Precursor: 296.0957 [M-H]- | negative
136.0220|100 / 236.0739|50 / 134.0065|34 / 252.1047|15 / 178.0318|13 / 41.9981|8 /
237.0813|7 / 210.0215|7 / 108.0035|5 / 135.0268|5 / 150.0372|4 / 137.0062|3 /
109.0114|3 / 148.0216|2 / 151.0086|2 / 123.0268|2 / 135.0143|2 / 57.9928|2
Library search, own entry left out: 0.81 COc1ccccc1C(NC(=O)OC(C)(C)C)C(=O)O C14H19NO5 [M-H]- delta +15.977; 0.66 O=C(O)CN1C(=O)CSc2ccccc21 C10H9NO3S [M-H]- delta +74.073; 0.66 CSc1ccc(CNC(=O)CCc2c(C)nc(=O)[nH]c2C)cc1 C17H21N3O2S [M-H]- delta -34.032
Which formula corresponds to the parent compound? C14H19NO4S
Diagnostic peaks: 41.9981 = cyanate
Molecular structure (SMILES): CSc1ccc(C(NC(=O)OC(C)(C)C)C(=O)O)cc1
Instrument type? Orbitrap ID-X, MSn scans merged into one pseudo-MS2
Which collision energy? stepped or merged NCE 15/20/40/60
